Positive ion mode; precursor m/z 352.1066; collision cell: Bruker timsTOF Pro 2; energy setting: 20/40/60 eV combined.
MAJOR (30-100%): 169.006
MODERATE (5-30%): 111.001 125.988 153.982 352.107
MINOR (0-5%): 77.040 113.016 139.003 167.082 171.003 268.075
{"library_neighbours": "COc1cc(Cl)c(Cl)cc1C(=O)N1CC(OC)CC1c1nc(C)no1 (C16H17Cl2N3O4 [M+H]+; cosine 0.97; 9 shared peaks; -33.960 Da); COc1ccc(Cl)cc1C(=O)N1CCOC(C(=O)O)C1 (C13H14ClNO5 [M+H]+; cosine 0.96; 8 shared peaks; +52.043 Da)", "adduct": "[M+H]+", "formula": "C16H18ClN3O4", "smiles": "COc1ccc(Cl)cc1C(=O)NCC1CCOC1c1nc(C)no1"}
